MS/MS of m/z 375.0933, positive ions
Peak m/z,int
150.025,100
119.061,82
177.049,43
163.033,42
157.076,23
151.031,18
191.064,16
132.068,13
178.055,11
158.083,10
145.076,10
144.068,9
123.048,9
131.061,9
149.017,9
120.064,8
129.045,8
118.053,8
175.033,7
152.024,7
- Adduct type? [M+H]+
- Which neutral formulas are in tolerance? C15H9F3N8O (+2.4 ppm), C17H15FN4O3S (+3.0 ppm), C12H21F2N2O5PS (-4.4 ppm); 153 CHNOPSFCl formulas within 10 ppm
- What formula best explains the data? C17H15FN4O3S
- Annotation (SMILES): CCn1c(SCC(=O)Nc2cc([N+](=O)[O-])ccc2F)nc2ccccc21
- Identity: 2-[(1-ethyl-1H-1,3-benzodiazol-2-yl)sulfanyl]-N-(2-fluoro-5-nitrophenyl)acetamide
- Instrument: Bruker timsTOF Pro 2
- Which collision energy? 60 eV
- Collision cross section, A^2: 189.7
